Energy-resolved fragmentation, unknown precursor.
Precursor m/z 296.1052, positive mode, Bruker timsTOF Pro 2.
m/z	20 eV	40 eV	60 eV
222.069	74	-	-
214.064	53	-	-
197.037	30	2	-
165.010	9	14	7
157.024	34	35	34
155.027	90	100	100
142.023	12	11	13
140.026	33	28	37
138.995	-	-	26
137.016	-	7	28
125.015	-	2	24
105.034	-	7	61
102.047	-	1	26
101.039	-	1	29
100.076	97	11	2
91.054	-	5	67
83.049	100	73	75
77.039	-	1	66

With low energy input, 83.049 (C5H7O+) is the prominent product ion; with high energy input, 155.027 (C8H8ClO+) is.
1. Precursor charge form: [M+H]+
2. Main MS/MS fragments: 222.069 C12H13ClNO+, 214.064 C10H13ClNO2+, 197.037 C10H10ClO2+, 165.010 C9H6ClO+, 155.027 C8H8ClO+, 140.026 C7H7ClN+, 137.016 C8H6Cl+, 125.015 C7H6Cl+
3. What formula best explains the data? C15H18ClNO3
4. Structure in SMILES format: COC(=O)CC(NC(=O)C1CC1C)c1ccccc1Cl
